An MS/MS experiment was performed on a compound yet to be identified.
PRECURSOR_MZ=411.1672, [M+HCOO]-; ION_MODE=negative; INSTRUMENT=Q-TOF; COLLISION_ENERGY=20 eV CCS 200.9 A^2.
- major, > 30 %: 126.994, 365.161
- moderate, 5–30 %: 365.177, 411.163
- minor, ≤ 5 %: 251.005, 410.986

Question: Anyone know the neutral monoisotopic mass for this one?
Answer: 366.1710
Question: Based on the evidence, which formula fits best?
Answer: C19H27ClN2O3
Question: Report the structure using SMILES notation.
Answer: CC(CNC(=O)N1CCC2(O)CCCCC2C1)Oc1ccc(Cl)cc1
Question: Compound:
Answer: N-[(2S)-2-(4-chlorophenoxy)propyl]-4a-hydroxy-decahydroisoquinoline-2-carboxamide
